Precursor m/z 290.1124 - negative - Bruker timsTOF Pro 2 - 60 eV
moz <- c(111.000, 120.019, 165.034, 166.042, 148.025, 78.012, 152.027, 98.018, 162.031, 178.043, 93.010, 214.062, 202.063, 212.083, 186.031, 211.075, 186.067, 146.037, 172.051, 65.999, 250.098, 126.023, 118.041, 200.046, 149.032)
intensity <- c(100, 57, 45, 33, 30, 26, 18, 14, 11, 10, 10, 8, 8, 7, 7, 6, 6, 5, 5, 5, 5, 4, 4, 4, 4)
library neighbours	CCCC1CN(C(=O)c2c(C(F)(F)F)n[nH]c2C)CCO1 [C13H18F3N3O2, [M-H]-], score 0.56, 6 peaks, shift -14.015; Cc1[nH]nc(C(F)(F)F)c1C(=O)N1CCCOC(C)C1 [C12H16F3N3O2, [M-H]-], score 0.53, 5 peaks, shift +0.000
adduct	[M-H]-
formula	C12H16F3N3O2
fragments	250.098 C12H13FN3O2-, 186.067 C10H8N3O-, 166.042 C7H5FN3O-, 152.027 C6H3FN3O-, 149.032 C5H4F3N2-, 148.025 C5H3F3N2-, 120.019 C5H2N3O-, 118.041 C6H4N3-
rdbe	5
smiles	Cc1[nH]nc(C(F)(F)F)c1C(=O)N1CCCC(C)(O)C1
name	3-methyl-1-[5-methyl-3-(trifluoromethyl)-1H-pyrazole-4-carbonyl]piperidin-3-ol
